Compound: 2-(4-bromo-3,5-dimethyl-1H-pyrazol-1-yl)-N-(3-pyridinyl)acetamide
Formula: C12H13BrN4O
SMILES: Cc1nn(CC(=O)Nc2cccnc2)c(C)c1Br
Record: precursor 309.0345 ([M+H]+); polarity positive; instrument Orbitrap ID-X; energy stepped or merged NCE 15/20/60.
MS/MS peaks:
dominant, > 30 % | 107.0601 [C6H7N2+]; 186.9864 [C6H8BrN2+]; 309.0345 [C12H14BrN4O+]
minor, ≤ 5 % | 79.0539; 80.0491 [C5H6N+]; 80.0617; 81.0569; 95.0601 [C5H7N2+]; 108.0678 [C6H8N2+]; 121.0393 [C6H5N2O+]; 145.9597; 159.9755
